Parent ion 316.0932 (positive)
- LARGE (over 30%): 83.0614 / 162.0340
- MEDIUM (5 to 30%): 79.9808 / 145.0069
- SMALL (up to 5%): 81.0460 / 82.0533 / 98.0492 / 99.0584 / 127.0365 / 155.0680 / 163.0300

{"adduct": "[M+H]+", "candidate_formulas": "C9H19Cl2N5O3 (-1.8 ppm), C13H15F2N3O2S (+2.0 ppm), C15H13F4NO2 (-7.4 ppm); 52 CHNOPSFCl formulas within 10 ppm", "formula": "C13H15F2N3O2S", "fragments": "145.0069 C4H5N2O2S+, 83.0614 C4H7N2+, 79.9808 H2NO2S+", "rdbe": "7", "groups": "sulfonamide; benzene ring; pyrazole; aryl fluoride", "smiles": "Cn1nccc1S(=O)(=O)NC(C)(C)c1ccc(F)c(F)c1", "instrument": "Bruker timsTOF Pro 2", "collision_energy": "40 eV", "ccs": "162.1"}
